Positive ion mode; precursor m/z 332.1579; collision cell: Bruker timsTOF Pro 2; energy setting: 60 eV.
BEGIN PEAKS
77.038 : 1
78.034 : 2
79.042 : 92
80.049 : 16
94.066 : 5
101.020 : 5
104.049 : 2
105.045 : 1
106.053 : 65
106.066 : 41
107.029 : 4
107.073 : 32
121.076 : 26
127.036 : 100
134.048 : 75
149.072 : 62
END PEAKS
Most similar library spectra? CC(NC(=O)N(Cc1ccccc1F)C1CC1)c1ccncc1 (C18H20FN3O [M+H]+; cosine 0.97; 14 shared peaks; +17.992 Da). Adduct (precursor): [M+H]+. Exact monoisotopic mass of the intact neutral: 331.1496. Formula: C18H19F2N3O. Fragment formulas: 149.072 C8H9N2O+; 134.048 C7H6N2O+; 127.036 C7H5F2+; 106.053 C6H6N2+; 79.042 C5H5N+. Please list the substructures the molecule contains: urea, benzene ring, pyridine, aryl fluoride. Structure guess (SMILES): CC(NC(=O)N(Cc1ccc(F)cc1F)C1CC1)c1ccncc1.
